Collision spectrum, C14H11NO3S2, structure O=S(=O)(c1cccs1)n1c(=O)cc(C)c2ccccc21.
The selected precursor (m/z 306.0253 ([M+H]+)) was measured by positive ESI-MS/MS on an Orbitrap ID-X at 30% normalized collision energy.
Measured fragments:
strong (>30%): 146.957 [C4H3O2S2+]
medium (5-30%): 159.068 [C10H9NO+] 98.990 306.025 [C14H12NO3S2+]
